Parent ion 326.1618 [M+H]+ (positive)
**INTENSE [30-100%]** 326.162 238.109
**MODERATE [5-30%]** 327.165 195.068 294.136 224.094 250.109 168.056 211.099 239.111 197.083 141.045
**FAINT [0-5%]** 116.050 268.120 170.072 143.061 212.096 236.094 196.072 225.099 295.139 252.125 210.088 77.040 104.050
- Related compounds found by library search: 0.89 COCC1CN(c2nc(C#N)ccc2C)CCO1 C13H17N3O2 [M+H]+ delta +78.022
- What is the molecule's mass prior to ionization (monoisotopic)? 325.1539
- Predicted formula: C17H19N5O2
- Please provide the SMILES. COCC1CN(c2ncnc3c2ncn3-c2ccccc2)CCO1
- Instrument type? Bruker timsTOF Pro 2
- Collision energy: 20/40/60 eV combined
- Collision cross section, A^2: 175.9
